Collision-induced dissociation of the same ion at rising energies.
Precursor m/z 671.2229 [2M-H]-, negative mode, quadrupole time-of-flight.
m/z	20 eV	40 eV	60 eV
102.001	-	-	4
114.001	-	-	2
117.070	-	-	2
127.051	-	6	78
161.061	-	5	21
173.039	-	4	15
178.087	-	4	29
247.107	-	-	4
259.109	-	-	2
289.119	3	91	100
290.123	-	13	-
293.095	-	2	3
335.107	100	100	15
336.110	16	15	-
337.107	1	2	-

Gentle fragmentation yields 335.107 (C16H19N2O4S-) as the main ion, while stronger fragmentation makes 289.119 (C15H17N2O4-) the main ion.
1. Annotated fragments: 335.107 C16H19N2O4S-; 289.119 C15H17N2O4-; 178.087 C10H12NO2-; 173.039 C6H9N2O2S-; 161.061 C10H9O2-; 127.051 C5H7N2O2-
2. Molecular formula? C16H20N2O4S
3. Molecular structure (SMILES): CC(=O)N1CSCC1C(=O)NCC(Cc1ccccc1)C(=O)O
